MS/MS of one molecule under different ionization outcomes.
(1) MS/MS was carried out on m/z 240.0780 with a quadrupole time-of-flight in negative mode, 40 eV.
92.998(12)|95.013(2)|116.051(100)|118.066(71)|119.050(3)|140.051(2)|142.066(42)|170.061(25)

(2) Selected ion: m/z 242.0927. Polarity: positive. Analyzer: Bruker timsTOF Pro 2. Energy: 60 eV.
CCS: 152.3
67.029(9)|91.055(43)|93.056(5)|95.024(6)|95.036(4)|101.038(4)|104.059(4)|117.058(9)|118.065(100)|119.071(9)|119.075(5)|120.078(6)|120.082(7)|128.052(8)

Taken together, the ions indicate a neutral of 241.0853 from 240.0780 as [M-H]-; 241.0854 from 242.0927 as [M+H]+.
formula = C13H11N3O2
fragments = from the [M+H]+ precursor, 128.052 C9H6N+; 118.065 C8H8N+; 117.058 C8H7N+; 91.055 C7H7+; 67.029 C3H3N2+
smiles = N1(C(=O)c2ccc(=O)[nH]n2)CCc2ccccc21
